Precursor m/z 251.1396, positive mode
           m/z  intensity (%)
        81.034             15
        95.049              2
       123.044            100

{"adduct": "[M+H]+", "formula": "C13H18N2O3", "fragments": "123.044 C7H7O2+, 81.034 C5H5O+", "groups": "amide, piperidine, furan", "smiles": "Cc1cc(C(=O)N2CCC(C(N)=O)CC2)c(C)o1", "instrument": "Bruker timsTOF Pro 2", "collision_energy": "40 eV", "ccs": "156.6"}
